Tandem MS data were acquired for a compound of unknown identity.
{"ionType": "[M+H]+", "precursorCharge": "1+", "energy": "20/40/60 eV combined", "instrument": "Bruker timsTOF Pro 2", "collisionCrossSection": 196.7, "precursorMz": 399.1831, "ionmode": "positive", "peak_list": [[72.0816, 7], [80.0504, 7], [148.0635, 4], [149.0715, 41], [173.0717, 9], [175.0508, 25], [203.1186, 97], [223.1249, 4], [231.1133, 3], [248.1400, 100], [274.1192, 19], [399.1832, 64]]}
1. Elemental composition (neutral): C21H23FN4O3
2. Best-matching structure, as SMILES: CCCC(NC(=O)NCc1ccc(F)cc1)C(=O)Nc1ccc2nc(C)oc2c1
3. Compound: 2-({[(4-fluorophenyl)methyl]carbamoyl}amino)-N-(2-methyl-1,3-benzoxazol-6-yl)pentanamide
